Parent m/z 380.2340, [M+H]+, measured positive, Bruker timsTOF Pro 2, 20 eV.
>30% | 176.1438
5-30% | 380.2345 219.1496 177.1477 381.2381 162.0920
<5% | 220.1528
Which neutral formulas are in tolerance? C20H30FN3O3 (-1.0 ppm), C23H29N3O2 (+2.0 ppm), C17H31F2N3O4 (-4.1 ppm); 36 CHNOPSFCl formulas within 10 ppm. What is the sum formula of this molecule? C23H29N3O2. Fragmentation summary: 219.1496 C13H19N2O+; 176.1438 C12H18N+; 162.0920 C10H12NO+. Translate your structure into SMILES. CC(=O)Nc1cccc(C(C)NC(=O)N2CCC(Cc3ccccc3)CC2)c1.
